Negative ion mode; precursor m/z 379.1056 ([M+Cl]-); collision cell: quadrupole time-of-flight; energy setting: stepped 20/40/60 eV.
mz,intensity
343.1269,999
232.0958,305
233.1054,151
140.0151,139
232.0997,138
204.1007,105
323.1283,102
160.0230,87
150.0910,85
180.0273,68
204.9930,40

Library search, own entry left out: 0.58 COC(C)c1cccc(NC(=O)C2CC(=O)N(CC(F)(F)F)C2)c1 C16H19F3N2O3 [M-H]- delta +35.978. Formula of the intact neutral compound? C16H19F3N2O3. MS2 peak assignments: 343.1269 C16H18F3N2O3-; 232.0997 C13H14NO3-; 180.0273 C6H5F3NO2-; 150.0910 C9H12NO-. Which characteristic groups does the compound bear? amide; lactam; benzene ring; trifluoromethyl. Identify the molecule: N-[3-(ethoxymethyl)phenyl]-5-oxo-1-(2,2,2-trifluoroethyl)pyrrolidine-3-carboxamide. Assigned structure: CCOCc1cccc(NC(=O)C2CC(=O)N(CC(F)(F)F)C2)c1.
